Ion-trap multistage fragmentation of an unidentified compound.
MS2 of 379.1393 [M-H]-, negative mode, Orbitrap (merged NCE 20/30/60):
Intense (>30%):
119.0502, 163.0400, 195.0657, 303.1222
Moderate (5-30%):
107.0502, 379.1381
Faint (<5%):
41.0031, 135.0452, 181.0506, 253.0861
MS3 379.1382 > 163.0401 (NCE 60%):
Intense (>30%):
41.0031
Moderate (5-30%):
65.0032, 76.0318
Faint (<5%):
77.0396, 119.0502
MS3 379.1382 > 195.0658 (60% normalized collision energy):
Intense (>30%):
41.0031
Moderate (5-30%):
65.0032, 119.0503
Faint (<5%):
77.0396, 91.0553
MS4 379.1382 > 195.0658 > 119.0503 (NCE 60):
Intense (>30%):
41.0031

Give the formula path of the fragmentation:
C19H23O8- -(C10H16O5)-> C9H7O3-
C19H23O8- -(C9H12O4)-> C10H11O4- -(C2H4O3)-> C8H7O-
{"formula": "C19H24O8", "class": "Benzene and substituted derivatives / Benzoic acids and derivatives", "smiles": "COC(=O)c1c(C)cc(OC2=C(C)C(=O)C(O)C(C)(OC)C2O)c(C)c1O"}
